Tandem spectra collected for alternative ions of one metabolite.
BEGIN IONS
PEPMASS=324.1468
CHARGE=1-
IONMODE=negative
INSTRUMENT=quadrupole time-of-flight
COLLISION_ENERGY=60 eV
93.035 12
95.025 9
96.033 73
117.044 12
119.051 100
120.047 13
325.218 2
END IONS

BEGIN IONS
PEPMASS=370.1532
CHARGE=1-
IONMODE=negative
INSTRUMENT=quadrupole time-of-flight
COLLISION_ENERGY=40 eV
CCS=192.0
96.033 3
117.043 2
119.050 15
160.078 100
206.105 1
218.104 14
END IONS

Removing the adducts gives 325.1541 from 324.1468 as [M-H]-; 325.1550 from 370.1532 as [M+HCOO]-.
formula: C17H19N5O2
fragments: from the [M-H]- precursor, 119.051 C8H7O-
smiles: CC(NC(=O)NCc1nnc2n1CCC2)c1cc2ccccc2o1
name: 1-[1-(1-benzofuran-2-yl)ethyl]-3-({5H,6H,7H-pyrrolo[2,1-c][1,2,4]triazol-3-yl}methyl)urea
